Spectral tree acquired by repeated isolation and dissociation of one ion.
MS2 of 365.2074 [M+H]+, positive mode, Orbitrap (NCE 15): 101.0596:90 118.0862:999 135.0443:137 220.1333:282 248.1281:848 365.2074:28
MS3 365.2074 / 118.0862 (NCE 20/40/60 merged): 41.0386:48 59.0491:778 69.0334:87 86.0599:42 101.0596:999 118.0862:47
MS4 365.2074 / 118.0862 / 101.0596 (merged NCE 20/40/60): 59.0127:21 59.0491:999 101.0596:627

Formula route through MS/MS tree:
C19H29N2O5+, minus C14H17NO3 gives C5H12NO2+, minus H3N gives C5H9O2+
formula: C19H28N2O5
smiles: COC(=O)CCCNC(=O)C(CC(C)C)NC(=O)c1ccc(OC)cc1
